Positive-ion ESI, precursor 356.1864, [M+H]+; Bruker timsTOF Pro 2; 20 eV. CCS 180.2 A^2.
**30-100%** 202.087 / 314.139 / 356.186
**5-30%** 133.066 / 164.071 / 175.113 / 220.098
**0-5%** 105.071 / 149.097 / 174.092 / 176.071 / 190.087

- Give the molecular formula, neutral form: C21H25NO4
- 2D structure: CC(C)c1ccccc1OCC(O)COc1ccc2c(c1)NC(=O)CC2
